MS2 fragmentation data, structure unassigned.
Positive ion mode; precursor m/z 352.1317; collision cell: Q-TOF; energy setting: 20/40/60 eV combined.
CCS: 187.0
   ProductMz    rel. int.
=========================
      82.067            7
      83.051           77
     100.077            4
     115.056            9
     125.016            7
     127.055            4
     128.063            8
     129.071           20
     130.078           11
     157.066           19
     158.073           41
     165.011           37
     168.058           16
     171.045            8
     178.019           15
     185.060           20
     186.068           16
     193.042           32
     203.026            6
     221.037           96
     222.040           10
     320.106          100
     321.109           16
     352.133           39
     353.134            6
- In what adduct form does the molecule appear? [M+H]+
- MolecularFormula: C18H22ClNO4
- Resolved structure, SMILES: COC1(CNC(=O)C2CC23CCOc2ccc(Cl)cc23)CCOC1
